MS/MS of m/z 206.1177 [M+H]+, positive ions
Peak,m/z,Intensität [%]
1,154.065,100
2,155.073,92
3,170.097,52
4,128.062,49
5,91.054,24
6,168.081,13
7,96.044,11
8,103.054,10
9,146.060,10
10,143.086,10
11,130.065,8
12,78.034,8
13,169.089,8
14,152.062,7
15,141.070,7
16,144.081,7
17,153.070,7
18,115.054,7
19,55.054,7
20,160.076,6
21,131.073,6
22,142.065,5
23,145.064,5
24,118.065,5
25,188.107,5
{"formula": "C12H15NO2", "smiles": "Cc1ccc(N2CCCC2)c(C(=O)O)c1", "instrument": "Orbitrap ID-X", "collision_energy": "NCE 60%"}
